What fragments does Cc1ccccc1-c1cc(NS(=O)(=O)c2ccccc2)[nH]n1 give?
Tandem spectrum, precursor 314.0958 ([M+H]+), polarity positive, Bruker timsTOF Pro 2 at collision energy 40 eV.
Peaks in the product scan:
mass	130.066	131.069	173.095	117.070	115.055	172.088	157.076	144.081	221.108	248.119	155.061	145.078	156.066	118.069	103.055	206.085
Height	1.00	0.51	0.44	0.25	0.12	0.10	0.08	0.07	0.07	0.07	0.06	0.06	0.06	0.05	0.05	0.04
ion	-	-	-	-	-	C10H10N3+	C10H9N2+	-	-	-	C10H7N2+	-	-	-	-	-
CCS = 176.5
